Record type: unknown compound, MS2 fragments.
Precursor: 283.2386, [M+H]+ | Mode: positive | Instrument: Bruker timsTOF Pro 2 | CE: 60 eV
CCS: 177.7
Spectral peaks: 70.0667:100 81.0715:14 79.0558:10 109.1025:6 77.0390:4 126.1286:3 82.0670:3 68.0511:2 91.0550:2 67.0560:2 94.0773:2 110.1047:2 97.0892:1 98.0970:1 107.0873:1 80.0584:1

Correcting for [M+H]+, the parent compound comes out at 283.2386 - 1.0073 = 282.2313 Da.
Tolerance 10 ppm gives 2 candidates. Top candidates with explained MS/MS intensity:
C16H30N2O2 +2.1 ppm, 94%
C9H27FN8O +7.6 ppm, 10%
C16H30N2O2 was retained as the molecular formula: +2.1 ppm, RDBE 3, best fragment agreement.
Fragment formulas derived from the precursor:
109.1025 C8H13+, loss of C8H18N2O2
81.0715 C6H9+, loss of C10H22N2O2
79.0558 C6H7+, loss of C10H24N2O2
77.0390 C6H5+, loss of C10H26N2O2
70.0667 C4H8N+, loss of C12H23NO2; pyrrolinium (proline/pyrrolidine immonium)
Pretty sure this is N-(3-ethoxy-2,2-diethylcyclobutyl)-2-(pyrrolidin-2-yl)acetamide, C16H30N2O2, SMILES CCOC1CC(NC(=O)CC2CCCN2)C1(CC)CC.
